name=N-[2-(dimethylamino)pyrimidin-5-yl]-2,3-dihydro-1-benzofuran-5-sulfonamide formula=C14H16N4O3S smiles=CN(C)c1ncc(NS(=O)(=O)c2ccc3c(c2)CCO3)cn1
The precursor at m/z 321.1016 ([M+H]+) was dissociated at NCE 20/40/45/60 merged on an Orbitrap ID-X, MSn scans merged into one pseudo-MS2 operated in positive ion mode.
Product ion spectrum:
[
x=321.1013 y=100 = C14H17N4O3S+
x=138.0896 y=78 = C6H10N4+
x=123.0662 y=31 = C5H7N4+
x=109.0632 y=24 = C5H7N3+
x=111.0788 y=16
x=96.0554 y=14 = C4H6N3+
x=137.0818 y=13 = C6H9N4+
x=82.0523 y=11
]
